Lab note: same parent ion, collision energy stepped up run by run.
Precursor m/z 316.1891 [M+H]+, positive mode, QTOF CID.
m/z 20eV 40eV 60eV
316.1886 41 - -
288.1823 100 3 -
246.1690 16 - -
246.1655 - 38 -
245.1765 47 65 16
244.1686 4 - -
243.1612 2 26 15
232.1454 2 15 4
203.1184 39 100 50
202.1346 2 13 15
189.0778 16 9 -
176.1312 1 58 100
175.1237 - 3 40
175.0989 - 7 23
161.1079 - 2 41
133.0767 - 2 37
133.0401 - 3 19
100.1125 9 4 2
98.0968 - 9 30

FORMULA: C15H21N7O
SMILES: N(CCn1ncnn1)C(=O)c1ccc(N2CCC(C)CC2)nc1
